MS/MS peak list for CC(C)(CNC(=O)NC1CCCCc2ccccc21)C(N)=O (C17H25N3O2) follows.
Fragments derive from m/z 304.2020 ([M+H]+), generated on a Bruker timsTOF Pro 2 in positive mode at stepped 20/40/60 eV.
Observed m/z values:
Dominant (above 30% of base peak): 100.0768, 117.0706, 117.1029, 143.0826, 145.1019, 287.1760. Intermediate (5-30%): 72.0822, 91.0555, 105.0708, 115.0878, 130.0786, 160.1087.
